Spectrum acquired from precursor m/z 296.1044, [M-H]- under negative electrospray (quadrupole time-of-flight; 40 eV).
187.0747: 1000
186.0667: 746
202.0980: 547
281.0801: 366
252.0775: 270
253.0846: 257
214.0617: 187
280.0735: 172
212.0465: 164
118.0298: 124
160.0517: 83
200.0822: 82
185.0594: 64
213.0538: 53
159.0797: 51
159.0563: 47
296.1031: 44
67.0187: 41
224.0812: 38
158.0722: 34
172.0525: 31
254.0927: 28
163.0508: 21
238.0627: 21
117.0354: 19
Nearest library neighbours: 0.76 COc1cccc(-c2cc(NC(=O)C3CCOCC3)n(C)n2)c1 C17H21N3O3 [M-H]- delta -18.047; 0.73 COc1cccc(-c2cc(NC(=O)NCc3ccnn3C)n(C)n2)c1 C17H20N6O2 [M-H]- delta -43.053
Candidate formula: C16H15N3O3
Which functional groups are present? amide, methoxy, benzene ring, furan, pyrazole
Give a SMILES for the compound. COc1cccc(-c2cc(NC(=O)c3ccoc3)n(C)n2)c1
